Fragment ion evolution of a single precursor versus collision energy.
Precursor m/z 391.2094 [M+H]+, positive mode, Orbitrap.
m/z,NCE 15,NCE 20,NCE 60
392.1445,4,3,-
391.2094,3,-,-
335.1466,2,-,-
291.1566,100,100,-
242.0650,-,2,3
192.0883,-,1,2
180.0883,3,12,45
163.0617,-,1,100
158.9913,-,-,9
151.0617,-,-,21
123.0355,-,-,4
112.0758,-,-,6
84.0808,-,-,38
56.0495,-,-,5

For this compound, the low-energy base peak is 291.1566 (C13H19N6O2+) and the high-energy base peak is 163.0617 (C7H7N4O+).
FRAGMENTS	291.1566 C13H19N6O2+; 180.0883 C7H10N5O+; 163.0617 C7H7N4O+; 151.0617 C6H7N4O+; 84.0808 C5H10N+
FORMULA	C18H26N6O4
SMILES	n1c(OC)ccc2nnc(CNC(=O)C3CCCN(C(=O)OC(C)(C)C)C3)n12
